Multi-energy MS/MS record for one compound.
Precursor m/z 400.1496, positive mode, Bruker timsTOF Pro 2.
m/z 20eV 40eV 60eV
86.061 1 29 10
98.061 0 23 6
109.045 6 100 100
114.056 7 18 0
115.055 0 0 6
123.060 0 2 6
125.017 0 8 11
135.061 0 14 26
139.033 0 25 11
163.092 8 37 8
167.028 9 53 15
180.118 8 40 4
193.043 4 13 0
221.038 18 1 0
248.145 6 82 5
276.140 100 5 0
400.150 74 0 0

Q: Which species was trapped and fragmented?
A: [M+H]+
Q: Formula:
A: C21H22FN3O2S
Q: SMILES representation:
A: O=C(CCCc1nc(-c2cccs2)no1)N1CCCC1Cc1ccc(F)cc1
